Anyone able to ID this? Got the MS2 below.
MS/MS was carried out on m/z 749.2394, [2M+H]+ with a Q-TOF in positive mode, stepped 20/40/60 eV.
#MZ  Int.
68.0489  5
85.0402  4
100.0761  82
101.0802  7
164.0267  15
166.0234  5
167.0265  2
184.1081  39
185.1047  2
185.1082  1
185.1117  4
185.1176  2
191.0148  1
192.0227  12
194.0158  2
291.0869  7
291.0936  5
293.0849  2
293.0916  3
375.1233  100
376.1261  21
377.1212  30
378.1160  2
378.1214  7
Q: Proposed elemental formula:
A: C18H19ClN4O3
Q: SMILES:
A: COC1CC(c2nnc(C)o2)N(C(=O)Cc2c[nH]c3cc(Cl)ccc23)C1
Q: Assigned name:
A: 2-(6-chloro-1H-indol-3-yl)-1-[(2R,4R)-4-methoxy-2-(5-methyl-1,3,4-oxadiazol-2-yl)pyrrolidin-1-yl]ethan-1-one
